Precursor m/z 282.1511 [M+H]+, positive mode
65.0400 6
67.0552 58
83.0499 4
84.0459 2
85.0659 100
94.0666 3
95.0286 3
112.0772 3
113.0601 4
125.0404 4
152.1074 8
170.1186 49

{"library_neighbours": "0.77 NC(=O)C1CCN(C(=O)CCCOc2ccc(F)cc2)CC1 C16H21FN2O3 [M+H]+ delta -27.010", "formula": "C15H20FNO3", "groups": "amide, benzene ring, aryl fluoride", "smiles": "CC(CNC(=O)C1CCOCC1)Oc1ccc(F)cc1", "instrument": "Bruker timsTOF Pro 2", "collision_energy": "40 eV", "ccs": "167.3"}
